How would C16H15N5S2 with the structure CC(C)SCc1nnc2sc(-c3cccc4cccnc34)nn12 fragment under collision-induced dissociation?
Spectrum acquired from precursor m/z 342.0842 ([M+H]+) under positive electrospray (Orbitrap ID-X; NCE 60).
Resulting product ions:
W (≤ 5 %) at m/z 114.012, 154.052.
M (5–30 %) at m/z 56.979 [C2HS+], 62.006, 172.021, 186.024.
S (> 30 %) at m/z 83.990, 155.060.
